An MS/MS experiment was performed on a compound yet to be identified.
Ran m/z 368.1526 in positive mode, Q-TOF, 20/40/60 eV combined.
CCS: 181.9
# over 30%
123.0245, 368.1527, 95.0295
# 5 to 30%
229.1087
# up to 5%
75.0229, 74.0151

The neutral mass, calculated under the [M+H]+ assumption, is 368.1526 - 1.0073 = 367.1453 Da.
Elemental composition C19H18FN5O2 (+2.4 ppm, RDBE 13), picked from 77 formulas within 10 ppm.
Assign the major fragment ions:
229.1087 C12H13N4O+, loss of C7H6FNO
123.0245 C7H4FO+, loss of C12H15N5O
95.0295 C6H4F+, loss of C13H15N5O2
75.0229 C6H3+, loss of C13H16FN5O2
Formula C19H18FN5O2 - structure Cc1ccnc(-c2noc(C3CCCN(C(=O)c4ccc(F)cc4)C3)n2)n1.
